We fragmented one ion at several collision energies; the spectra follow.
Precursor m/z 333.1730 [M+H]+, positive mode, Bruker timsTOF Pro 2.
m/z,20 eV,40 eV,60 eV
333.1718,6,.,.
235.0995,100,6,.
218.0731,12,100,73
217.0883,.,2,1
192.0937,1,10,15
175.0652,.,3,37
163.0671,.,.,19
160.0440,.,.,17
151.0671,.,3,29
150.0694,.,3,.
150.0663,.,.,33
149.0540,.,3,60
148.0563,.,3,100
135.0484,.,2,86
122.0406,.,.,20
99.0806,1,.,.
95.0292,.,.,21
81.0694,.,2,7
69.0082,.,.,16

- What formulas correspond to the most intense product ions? 235.0995 C11H12FN4O+, 218.0731 C11H9FN3O+, 192.0937 C10H11FN3+, 175.0652 C10H8FN2+, 163.0671 C9H8FN2+, 160.0440 C9H5FN2+, 150.0663 C7H8N3O+, 95.0292 C6H4F+
- Molecular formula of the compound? C17H21FN4O2
- Structure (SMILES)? c1(NC(=O)NC2(C)CCOCC2)cc(C)n(-c2cccc(F)c2)n1
- What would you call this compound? 3-[1-(3-fluorophenyl)-5-methyl-1H-pyrazol-3-yl]-1-(4-methyloxan-4-yl)urea
